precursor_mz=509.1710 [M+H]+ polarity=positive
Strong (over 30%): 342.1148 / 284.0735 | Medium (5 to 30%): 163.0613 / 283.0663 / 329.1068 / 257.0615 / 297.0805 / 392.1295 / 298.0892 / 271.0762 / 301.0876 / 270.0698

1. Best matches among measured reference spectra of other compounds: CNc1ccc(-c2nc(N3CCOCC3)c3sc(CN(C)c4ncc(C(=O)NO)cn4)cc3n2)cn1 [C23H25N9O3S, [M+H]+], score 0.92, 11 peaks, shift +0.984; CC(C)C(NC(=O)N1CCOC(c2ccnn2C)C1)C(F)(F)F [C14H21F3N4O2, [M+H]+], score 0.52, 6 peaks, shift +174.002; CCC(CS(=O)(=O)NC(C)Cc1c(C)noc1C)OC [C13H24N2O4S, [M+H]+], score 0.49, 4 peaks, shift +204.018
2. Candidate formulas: C11H30ClF4N10O2PS (+0.2 ppm), C23H24N8O4S (-0.8 ppm), C23H21F5N6O2 (-1.8 ppm), C24H25N6O5P (+2.6 ppm), C20H34Cl2N6OS2 (+4.9 ppm); 226 CHNOPSFCl formulas within 5 ppm
3. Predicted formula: C23H24N8O4S
4. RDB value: 16
5. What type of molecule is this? Organoheterocyclic compounds > Diazines > Pyrimidines and pyrimidine derivatives
6. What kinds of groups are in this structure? amide; methoxy; pyridine; morpholine; thiophene; pyrimidine
7. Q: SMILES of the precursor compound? C1COCCN1c1nc(-c2ccc(OC)nc2)nc2cc(CN(C)c3ncc(C(=O)NO)cn3)sc12
8. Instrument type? Orbitrap ID-X
9. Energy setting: NCE 60%
